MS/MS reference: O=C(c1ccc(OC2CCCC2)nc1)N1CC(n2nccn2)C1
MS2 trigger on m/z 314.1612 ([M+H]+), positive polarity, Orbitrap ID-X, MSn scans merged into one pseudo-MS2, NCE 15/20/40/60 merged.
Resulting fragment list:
54.034; 39 C3H4N+ | 63.023; 42 C5H3+ |
66.034; 67 C4H4N+ | 78.034; 85 C5H4N+ |
80.049; 54 C5H6N+ | 82.029; 47 C4H4NO+ |
90.034; 62 C6H4N+ | 94.029; 53 C5H4NO+ |
95.036; 115 C5H5NO+ | 95.060; 39 C5H7N2+ |
105.045; 52 C6H5N2+ | 106.029; 105 C6H4NO+ |
112.039; 64 | 122.023; 556 C6H4NO2+ |
123.055; 53 C6H7N2O+ | 124.039; 142 C6H6NO2+ |
125.082; 94 C5H9N4+ | 151.050; 480 C7H7N2O2+ |
246.099; 1000 C11H12N5O2+ | 314.162; 36 C16H20N5O2+
